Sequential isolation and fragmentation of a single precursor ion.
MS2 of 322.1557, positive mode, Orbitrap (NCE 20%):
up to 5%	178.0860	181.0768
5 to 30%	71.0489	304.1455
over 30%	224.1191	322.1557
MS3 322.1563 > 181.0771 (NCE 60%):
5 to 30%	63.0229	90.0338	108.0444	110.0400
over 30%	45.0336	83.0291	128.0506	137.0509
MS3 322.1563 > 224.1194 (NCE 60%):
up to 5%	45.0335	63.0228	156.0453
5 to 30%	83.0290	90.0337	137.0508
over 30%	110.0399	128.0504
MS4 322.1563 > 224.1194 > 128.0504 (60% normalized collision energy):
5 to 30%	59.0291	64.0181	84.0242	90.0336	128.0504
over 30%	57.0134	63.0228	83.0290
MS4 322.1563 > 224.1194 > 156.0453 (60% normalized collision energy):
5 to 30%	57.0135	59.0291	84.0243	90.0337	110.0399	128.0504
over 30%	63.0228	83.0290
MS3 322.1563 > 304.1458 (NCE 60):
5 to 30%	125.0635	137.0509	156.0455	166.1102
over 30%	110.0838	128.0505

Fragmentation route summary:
C16H21FN3O3+ -(C7H11NO2)-> C9H10FN2O+
C16H21FN3O3+ -(C5H6O2)-> C11H15FN3O+ -(CH9FN2)-> C10H6NO+
C16H21FN3O3+ -(H2O)-> C16H19FN3O2+
- Adduct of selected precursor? [M+H]+
- Elemental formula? C16H20FN3O3
- Tentative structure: Cc1cnc(C(=O)N2CCN(C(=O)C3CCCO3)CC2)c(F)c1
